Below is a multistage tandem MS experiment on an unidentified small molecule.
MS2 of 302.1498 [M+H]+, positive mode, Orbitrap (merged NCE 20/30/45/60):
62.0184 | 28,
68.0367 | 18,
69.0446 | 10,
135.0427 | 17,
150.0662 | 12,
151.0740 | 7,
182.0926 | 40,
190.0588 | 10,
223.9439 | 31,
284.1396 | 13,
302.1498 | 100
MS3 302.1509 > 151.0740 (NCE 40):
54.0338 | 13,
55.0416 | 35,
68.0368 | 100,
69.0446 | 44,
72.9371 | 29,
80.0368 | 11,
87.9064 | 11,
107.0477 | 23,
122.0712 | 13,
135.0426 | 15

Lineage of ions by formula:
C16H20N3O3+ -(C9H11O2)-> C7H9N3O+
- Candidate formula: C16H19N3O3
- In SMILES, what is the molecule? COCc1nc(OC)cc(N2CC(O)(c3ccccc3)C2)n1
